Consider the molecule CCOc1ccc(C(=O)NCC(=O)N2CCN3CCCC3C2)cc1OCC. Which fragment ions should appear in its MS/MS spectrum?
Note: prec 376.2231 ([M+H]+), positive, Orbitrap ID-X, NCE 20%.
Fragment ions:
tall (>30%)	127.1228
medium (5-30%)	193.0859, 250.1074, 376.2228
